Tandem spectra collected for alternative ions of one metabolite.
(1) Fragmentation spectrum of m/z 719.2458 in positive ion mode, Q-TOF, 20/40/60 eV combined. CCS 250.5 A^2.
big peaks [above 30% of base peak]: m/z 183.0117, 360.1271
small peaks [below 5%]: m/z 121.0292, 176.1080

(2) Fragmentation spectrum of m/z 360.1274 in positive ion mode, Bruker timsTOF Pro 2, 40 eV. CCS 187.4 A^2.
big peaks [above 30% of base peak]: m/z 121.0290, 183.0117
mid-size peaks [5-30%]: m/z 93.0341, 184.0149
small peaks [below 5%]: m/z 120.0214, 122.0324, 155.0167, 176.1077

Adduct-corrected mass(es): 359.1193 from 719.2458 as [2M+H]+, 359.1201 from 360.1274 as [M+H]+.
1. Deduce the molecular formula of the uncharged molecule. C19H21NO4S
2. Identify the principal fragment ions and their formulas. from the [M+H]+ precursor, 183.0117 C8H7O3S+, 93.0341 C6H5O+
3. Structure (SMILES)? COc1ccc2c(c1)CCN(C(=O)c1ccc(S(C)(=O)=O)cc1)CC2
